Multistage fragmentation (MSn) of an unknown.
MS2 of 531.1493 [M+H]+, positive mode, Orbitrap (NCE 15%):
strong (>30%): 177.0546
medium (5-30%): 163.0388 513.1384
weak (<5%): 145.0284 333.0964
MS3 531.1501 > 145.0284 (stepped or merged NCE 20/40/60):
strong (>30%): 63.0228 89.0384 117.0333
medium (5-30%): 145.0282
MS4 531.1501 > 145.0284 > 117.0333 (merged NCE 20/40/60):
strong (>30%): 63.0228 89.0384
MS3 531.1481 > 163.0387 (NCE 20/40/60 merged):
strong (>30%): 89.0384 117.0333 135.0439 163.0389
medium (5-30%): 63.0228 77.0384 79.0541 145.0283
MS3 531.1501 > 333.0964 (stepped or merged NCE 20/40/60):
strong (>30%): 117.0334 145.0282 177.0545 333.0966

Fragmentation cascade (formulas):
C26H27O12+ -(C17H22O10)-> C9H5O2+ -(CO)-> C8H5O+
C26H27O12+ -(C17H20O9)-> C9H7O3+
C26H27O12+ -(C9H10O5)-> C17H17O7+
1. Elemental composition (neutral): C26H26O12
2. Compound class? Organic oxygen compounds > Organooxygen compounds
3. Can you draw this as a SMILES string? COc1cc(C=CC(=O)OC2CC(O)(C(=O)O)CC(O)C2OC(=O)C=Cc2ccc(O)c(O)c2)ccc1O
4. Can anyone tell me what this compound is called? 4-Caffeoyl-5-feruloylquinic acid
5. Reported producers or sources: Coffea canephora
